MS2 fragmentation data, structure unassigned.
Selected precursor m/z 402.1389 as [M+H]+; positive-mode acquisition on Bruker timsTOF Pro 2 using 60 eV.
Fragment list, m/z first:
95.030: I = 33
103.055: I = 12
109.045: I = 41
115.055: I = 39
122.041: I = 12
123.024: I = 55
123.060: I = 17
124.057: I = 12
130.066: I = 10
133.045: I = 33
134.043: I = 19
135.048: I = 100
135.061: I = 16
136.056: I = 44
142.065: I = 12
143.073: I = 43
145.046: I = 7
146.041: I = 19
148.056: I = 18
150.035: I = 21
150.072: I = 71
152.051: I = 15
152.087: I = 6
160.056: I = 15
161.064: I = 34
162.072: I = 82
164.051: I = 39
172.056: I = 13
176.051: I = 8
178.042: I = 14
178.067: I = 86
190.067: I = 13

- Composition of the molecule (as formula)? C21H21ClFN3O2
- Connectivity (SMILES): O=C(NCCc1c[nH]c2cc(Cl)ccc12)c1cc(F)ccc1N1CCOCC1
